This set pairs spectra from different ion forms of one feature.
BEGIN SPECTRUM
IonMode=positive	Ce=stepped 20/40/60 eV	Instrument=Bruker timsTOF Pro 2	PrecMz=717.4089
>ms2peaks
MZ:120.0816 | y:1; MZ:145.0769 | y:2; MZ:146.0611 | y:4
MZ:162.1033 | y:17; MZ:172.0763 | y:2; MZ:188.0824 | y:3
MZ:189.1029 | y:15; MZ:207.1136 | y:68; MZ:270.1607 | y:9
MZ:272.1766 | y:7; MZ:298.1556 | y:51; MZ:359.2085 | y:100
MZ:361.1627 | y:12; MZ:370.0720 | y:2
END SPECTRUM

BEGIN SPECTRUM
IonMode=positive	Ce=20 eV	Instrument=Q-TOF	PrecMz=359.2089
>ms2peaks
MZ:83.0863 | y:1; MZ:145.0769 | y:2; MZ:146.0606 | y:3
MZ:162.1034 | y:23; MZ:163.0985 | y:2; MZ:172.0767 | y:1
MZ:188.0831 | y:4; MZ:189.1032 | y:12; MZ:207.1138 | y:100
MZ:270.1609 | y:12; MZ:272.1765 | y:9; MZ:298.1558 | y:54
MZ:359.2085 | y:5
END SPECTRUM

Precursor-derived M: 358.2008 from 717.4089 as [2M+H]+, 358.2016 from 359.2089 as [M+H]+.
FORMULA: C19H26N4O3
FRAGMENTS: from the [M+H]+ precursor, 298.1558 C17H20N3O2+, 270.1609 C16H20N3O+, 207.1138 C11H15N2O2+, 189.1032 C11H13N2O+, 162.1034 C9H12N3+
SMILES: Cc1c(NCc2noc(C3CCCCC3)n2)cccc1C(=O)NCCO
